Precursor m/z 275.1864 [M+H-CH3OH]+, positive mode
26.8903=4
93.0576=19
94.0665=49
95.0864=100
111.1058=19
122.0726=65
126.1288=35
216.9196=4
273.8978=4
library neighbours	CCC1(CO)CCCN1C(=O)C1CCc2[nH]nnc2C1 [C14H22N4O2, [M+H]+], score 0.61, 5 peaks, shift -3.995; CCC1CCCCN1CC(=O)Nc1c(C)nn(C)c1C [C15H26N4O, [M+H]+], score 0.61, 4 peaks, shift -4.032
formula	C16H26N4O2
name	N-(3-methoxy-2,2,3-trimethylcyclobutyl)-N-methyl-4,5,6,7-tetrahydro-1H-1,2,3-benzotriazole-5-carboxamide
smiles	COC1(C)CC(N(C)C(=O)C2CCc3[nH]nnc3C2)C1(C)C
instrument	Bruker timsTOF Pro 2
collision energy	40 eV
ccs	167.8
